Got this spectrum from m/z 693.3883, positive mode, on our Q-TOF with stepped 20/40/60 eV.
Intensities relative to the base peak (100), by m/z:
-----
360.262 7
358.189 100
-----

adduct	[2M+Na]+
formula	C21H25N3O
precursor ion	C42H50N6NaO2+
fragments	358.189 C21H25N3NaO+
rdbe	11
